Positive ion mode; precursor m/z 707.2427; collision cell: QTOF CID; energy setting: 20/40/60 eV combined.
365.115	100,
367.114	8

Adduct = [2M+Na]+
Neutral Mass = 342.1263
Formula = C16H18N6OS
